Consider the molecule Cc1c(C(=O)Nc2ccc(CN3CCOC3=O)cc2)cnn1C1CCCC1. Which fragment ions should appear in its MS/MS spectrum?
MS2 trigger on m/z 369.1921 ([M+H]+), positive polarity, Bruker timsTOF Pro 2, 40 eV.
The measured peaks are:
Abundant (>30%) | 109.0403 [C5H5N2O+], 177.1031 [C10H13N2O+]
Less abundant (5-30%) | 106.0658 [C7H8N+]
Low abundance (<5%) | 100.0399 [C4H6NO2+]
Ion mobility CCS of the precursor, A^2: 184.4
